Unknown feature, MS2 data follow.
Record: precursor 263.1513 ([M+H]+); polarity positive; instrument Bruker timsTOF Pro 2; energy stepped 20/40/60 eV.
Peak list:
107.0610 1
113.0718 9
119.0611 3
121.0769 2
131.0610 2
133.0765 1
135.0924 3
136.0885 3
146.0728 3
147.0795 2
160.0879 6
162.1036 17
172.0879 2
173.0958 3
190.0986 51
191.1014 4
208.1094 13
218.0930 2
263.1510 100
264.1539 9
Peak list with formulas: 208.1094 C10H14N3O2+, 190.0986 C10H12N3O+, 162.1036 C9H12N3+, 160.0879 C9H10N3+, 146.0728 C8H8N3+, 136.0885 C7H10N3+, 113.0718 C5H9N2O+. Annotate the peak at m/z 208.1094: C10H14N3O2+. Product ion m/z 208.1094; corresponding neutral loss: C3H5N. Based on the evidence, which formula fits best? C13H18N4O2. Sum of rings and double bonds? 7. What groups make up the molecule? amide; lactam; aniline nitrogen; pyridine; piperazine. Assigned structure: CN(C)C(=O)c1cc(N2CCN(C)C(=O)C2)ccn1.
